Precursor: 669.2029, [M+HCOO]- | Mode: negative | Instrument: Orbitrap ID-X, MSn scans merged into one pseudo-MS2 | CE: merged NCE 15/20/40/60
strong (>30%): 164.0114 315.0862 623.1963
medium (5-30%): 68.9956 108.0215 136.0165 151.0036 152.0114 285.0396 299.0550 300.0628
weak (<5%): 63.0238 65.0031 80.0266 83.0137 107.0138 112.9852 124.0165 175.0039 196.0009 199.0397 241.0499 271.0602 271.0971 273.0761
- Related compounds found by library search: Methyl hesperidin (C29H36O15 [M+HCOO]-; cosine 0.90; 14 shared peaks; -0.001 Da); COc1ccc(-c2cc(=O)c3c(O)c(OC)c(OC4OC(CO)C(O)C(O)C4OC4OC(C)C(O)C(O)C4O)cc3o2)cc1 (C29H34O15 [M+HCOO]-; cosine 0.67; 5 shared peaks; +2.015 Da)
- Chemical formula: C29H36O15
- Precursor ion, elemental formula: C30H37O17-
- Major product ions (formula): 623.1963 C29H35O15-; 315.0862 C17H15O6-; 300.0628 C16H12O6-; 164.0114 C8H4O4-; 108.0215 C6H4O2-
- Which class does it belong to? Flavonoids / Flavonoid glycosides
- SMILES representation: COc1ccc(C=CC(=O)c2c(O)cc(OC3OC(COC4OC(C)C(O)C(O)C4O)C(O)C(O)C3O)cc2OC)cc1O
- Structure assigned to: Hesperidin methylchalcone
